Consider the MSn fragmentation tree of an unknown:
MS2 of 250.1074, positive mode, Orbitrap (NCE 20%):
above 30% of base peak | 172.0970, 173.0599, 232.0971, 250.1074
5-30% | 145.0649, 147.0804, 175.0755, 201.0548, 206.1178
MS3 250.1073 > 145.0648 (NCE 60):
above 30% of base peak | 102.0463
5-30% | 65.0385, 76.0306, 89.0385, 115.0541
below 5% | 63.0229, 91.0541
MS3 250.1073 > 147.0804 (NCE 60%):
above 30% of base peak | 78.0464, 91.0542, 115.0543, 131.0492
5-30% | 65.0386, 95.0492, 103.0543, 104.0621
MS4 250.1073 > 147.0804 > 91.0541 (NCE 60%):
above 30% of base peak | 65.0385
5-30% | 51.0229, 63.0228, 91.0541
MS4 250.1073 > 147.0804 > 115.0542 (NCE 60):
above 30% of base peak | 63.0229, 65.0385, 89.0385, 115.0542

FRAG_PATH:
C13H16NO4+ -(C3H7NO3)-> C10H9O+
C13H16NO4+ -(C3H5NO3)-> C10H11O+ -(C3H4O)-> C7H7+
C13H16NO4+ -(C3H5NO3)-> C10H11O+ -(CH4O)-> C9H7+
ADDUCT: [M+H]+
FORMULA: C13H15NO4
SMILES: O(C)c1cccc(C2C(C(=O)O)CC(=O)N2C)c1
